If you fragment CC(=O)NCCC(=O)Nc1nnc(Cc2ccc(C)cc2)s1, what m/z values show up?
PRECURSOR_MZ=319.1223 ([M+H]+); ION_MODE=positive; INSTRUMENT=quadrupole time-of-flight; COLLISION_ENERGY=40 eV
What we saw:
|| Ion m/z || Relative intensity ||
|| 72.0447 || 18 ||
|| 75.0015 || 16 ||
|| 105.0706 || 33 ||
|| 114.0128 || 26 ||
|| 114.0556 || 8 ||
|| 189.0478 || 4 ||
|| 206.0752 || 100 ||
|| 208.0713 || 6 ||
|| 218.0767 || 3 ||
CCS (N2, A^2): 177.0
